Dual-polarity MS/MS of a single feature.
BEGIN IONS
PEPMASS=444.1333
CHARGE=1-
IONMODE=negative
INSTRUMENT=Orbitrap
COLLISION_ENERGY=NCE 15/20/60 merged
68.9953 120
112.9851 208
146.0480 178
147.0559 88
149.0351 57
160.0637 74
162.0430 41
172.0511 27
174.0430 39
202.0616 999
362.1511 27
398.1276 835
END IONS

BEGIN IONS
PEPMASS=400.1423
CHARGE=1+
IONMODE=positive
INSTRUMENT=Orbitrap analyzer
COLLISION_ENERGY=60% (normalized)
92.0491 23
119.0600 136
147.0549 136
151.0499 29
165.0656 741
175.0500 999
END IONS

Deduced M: 399.1351 from 444.1333 as [M+HCOO]-; 399.1350 from 400.1423 as [M+H]+.
What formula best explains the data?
C21H22ClN3O3
Q: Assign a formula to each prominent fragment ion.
from the [M+H]+ precursor, 175.0500 C9H7N2O2+; 147.0549 C8H7N2O+; 119.0600 C7H7N2+
Q: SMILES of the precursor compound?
C1COCCC1(CNC(=O)c1ccc2[nH]c(=O)n(C)c2c1)c1ccccc1Cl
